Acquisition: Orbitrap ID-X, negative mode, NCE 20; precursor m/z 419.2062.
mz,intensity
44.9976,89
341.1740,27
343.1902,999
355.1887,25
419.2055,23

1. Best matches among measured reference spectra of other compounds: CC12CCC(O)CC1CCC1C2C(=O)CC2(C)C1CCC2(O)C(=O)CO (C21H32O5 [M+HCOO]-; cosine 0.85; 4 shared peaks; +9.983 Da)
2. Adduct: [M+HCOO]-
3. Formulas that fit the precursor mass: C15H33ClF2N4S (-0.7 ppm), C20H32F2O2S (-3.0 ppm), C17H34Cl2F2N2 (+3.4 ppm), C22H30O5 (-3.5 ppm), C16H28F2N6S (+4.2 ppm); 27 CHNOPSFCl formulas within 5 ppm
4. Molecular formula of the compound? C22H30O5
5. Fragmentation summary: 343.1902 C21H27O4-
6. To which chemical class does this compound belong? Hydroxysteroids
7. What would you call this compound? methylprednisolone
8. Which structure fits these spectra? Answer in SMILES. CC1CC2C(C(O)CC3(C)C2CCC3(O)C(=O)CO)C2(C)C=CC(=O)C=C12
